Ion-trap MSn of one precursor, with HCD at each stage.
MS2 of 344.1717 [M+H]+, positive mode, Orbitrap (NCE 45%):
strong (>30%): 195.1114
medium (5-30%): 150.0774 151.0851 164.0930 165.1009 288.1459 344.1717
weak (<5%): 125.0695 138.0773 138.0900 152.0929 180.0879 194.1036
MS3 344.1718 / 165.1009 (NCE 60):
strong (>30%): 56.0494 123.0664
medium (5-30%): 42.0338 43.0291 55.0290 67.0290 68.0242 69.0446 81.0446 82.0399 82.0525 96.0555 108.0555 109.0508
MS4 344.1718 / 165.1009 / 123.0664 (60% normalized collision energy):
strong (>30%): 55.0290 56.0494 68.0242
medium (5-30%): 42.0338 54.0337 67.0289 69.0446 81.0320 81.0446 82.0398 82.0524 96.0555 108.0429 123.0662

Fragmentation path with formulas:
C17H22N5O3+, minus C10H11O3 gives C7H11N5+, minus C2H4N gives C5H7N4+
Formula: C17H21N5O3
Smiles: CCC(=O)c1ccc(OCc2nc(N)nc(N3CCOCC3)n2)cc1
